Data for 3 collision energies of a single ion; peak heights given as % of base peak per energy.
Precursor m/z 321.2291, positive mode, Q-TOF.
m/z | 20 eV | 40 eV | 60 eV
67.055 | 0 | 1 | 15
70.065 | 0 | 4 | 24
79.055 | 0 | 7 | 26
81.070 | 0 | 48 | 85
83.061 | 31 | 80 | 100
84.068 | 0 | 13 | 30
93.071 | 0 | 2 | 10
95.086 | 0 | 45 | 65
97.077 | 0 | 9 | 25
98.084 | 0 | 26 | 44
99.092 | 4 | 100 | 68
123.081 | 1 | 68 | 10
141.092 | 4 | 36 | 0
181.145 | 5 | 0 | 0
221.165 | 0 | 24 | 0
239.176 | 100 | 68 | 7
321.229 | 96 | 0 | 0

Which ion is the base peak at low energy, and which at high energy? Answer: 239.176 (C13H23N2O2+) and 83.061 (C4H7N2+), respectively.
1. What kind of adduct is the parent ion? [M+H]+
2. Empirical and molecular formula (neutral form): C17H28N4O2
3. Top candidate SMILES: CC1CCC(CCC(=O)N2CCN(C)C(c3nccn3C)C2)O1
